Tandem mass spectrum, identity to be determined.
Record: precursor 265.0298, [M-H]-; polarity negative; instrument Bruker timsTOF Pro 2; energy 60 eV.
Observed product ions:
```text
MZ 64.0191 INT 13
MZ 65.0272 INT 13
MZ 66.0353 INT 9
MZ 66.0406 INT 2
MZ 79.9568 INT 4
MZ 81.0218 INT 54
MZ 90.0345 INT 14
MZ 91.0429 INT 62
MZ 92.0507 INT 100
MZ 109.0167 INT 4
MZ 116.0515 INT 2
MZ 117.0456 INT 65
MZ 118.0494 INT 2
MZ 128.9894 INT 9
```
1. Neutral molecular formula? C11H10N2O4S
2. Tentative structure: O=C(O)c1cc(S(=O)(=O)Nc2ccccc2)c[nH]1
